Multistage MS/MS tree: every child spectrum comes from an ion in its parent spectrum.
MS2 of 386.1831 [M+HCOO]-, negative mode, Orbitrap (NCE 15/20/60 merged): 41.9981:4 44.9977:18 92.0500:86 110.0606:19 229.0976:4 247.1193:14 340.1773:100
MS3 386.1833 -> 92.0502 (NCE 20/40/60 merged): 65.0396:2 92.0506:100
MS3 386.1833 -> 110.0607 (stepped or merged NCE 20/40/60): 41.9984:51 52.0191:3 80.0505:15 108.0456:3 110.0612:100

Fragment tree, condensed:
C19H24N5O4- -(C13H18N4O4)-> C6H6N-
C19H24N5O4- -(C13H16N4O3)-> C6H8NO-
Empirical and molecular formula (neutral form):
C18H23N5O2
Enter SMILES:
CN(C(=O)C1CCCN(C(=O)Nc2ccccc2)C1)c1cnn(C)c1
Molecule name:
N3-methyl-N3-(1-methyl-1H-pyrazol-4-yl)-N1-phenylpiperidine-1,3-dicarboxamide
